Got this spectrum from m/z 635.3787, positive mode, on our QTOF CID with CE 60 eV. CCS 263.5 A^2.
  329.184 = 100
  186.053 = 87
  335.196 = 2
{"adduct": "[2M+Na]+", "neutral_mass": "306.1943", "formula": "C17H26N2O3", "fragments": "329.184 C17H26N2NaO3+, 186.053 C9H9NNaO2+", "smiles": "CCCC1(CO)CCN(C(=O)c2cc(C)c(CC)nc2O)C1", "name": "6-ethyl-3-[3-(hydroxymethyl)-3-propylpyrrolidine-1-carbonyl]-5-methylpyridin-2-ol"}
